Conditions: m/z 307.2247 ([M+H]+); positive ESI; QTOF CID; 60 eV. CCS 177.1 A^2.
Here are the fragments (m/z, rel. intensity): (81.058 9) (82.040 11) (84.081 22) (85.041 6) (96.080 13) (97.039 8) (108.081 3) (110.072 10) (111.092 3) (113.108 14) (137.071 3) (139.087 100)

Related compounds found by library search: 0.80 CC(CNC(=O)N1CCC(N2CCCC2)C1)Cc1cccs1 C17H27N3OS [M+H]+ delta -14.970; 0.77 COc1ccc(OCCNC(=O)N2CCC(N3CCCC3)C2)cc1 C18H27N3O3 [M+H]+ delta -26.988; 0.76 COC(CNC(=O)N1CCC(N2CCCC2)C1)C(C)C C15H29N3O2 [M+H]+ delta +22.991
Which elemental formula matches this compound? C15H26N6O
Write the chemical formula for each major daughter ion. 139.087 C7H11N2O+, 113.108 C6H13N2+, 84.081 C5H10N+
Give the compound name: N-[(2-ethyl-2H-1,2,3-triazol-4-yl)methyl]-5'-methyl-[1,3'-bipyrrolidine]-1'-carboxamide
Resolved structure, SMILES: CCn1ncc(CNC(=O)N2CC(N3CCCC3)CC2C)n1
